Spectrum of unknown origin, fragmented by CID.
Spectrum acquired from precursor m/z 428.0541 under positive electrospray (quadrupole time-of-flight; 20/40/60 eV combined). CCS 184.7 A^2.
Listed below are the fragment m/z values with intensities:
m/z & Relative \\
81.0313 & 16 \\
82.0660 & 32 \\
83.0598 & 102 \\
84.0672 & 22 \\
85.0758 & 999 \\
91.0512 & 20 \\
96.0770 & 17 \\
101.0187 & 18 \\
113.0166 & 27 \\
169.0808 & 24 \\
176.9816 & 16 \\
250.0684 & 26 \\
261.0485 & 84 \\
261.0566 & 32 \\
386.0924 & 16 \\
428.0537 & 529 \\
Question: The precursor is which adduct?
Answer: [M+H]+
Question: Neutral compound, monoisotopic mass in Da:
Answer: 427.0472
Question: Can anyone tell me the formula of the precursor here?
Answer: C17H16F2N3O4S2+
Question: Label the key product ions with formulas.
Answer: 85.0758 C4H9N2+; 83.0598 C4H7N2+
Question: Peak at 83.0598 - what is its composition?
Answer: C4H7N2+
Question: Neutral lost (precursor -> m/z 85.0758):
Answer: C13H7F2NO4S2
Question: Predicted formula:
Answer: C17H15F2N3O4S2
Question: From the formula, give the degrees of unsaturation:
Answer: 11
Question: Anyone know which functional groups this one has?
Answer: nitrile, sulfonamide, benzene ring, piperazine, aryl fluoride
Question: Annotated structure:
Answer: c1(F)ccc(F)cc1S(=O)(=O)N1CCN(S(=O)(=O)c2ccccc2C#N)CC1
